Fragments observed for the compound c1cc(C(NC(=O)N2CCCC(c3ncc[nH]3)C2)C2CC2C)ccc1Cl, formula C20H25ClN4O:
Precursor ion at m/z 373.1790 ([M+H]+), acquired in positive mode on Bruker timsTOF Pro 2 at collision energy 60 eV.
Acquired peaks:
strong (>30%): 116.063 125.016 128.063 129.071 144.094
medium (5-30%): 115.055 123.092 127.055 139.032 143.086 151.032 178.098
Ion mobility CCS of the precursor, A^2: 190.5
